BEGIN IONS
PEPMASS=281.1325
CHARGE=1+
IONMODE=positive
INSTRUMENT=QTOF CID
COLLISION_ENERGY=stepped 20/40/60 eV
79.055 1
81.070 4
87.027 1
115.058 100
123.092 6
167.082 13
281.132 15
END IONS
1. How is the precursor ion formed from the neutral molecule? [M+H]+
2. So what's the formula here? C14H20N2O2S
3. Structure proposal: CN(C)c1cc(C(=O)OCC2CCSCC2)ccn1
4. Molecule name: (thian-4-yl)methyl 2-(dimethylamino)pyridine-4-carboxylate
